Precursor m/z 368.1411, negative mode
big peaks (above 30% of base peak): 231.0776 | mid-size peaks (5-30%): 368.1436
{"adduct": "[M-H]-", "candidate_formulas": "C20H20FN3O3 (-1.3 ppm), C23H19N3O2 (+1.8 ppm), C14H25ClFN3O5 (+4.6 ppm); 39 CHNOPSFCl formulas within 5 ppm", "formula": "C20H20FN3O3", "precursor_ion": "C20H19FN3O3-", "fragments": "231.0776 C12H11N2O3-", "rdbe": "12", "smiles": "CNC(=O)c1cccc(NC(=O)C2CC(=O)N(c3ccc(F)c(C)c3)C2)c1", "instrument": "Orbitrap ID-X", "collision_energy": "NCE 20"}
